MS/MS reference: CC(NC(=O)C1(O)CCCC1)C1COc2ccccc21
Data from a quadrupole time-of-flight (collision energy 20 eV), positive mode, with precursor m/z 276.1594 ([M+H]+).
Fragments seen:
|| m/z || Abund || ion ||
|| 147.081 || 999 || C10H11O+ ||
|| 258.149 || 290 || C16H20NO2+ ||
|| 164.107 || 164 || C10H14NO+ ||
|| 276.159 || 127 || C16H22NO3+ ||
|| 95.049 || 98 || C6H7O+ ||
|| 91.054 || 69 || C7H7+ ||
|| 190.086 || 64 || C11H12NO2+ ||
|| 119.086 || 38 || C9H11+ ||
CCS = 159.1
